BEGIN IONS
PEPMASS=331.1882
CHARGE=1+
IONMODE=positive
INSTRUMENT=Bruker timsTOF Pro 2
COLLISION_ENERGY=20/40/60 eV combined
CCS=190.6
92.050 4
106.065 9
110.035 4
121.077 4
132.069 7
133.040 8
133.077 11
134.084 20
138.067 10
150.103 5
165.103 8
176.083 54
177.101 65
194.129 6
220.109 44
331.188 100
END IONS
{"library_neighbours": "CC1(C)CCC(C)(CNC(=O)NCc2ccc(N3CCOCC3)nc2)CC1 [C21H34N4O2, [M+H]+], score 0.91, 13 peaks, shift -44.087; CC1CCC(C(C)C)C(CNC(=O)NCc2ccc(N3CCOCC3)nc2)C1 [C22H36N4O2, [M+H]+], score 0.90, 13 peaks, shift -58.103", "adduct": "[M+H]+", "candidate_formulas": "C16H22N6O2 (+1.5 ppm), C15H27ClN4O2 (-4.0 ppm), C18H31ClOS (+7.6 ppm); 36 CHNOPSFCl formulas within 10 ppm", "formula": "C16H22N6O2", "precursor_ion": "C16H23N6O2+", "fragments": "220.109 C11H14N3O2+, 177.101 C10H13N2O+, 176.083 C9H10N3O+, 134.084 C8H10N2+, 133.077 C8H9N2+", "smiles": "CCn1cc(NC(=O)NCc2ccc(N3CCOCC3)nc2)cn1", "name": "3-(1-ethyl-1H-pyrazol-4-yl)-1-{[6-(morpholin-4-yl)pyridin-3-yl]methyl}urea"}
